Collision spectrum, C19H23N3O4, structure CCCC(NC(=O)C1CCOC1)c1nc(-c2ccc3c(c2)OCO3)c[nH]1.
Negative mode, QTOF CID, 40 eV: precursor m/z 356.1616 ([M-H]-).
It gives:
-----
84.0454 = 47
114.0564 = 100
184.0633 = 3
197.0717 = 4
198.0797 = 7
212.0956 = 18
213.1030 = 19
213.1114 = 3
241.0994 = 12
-----
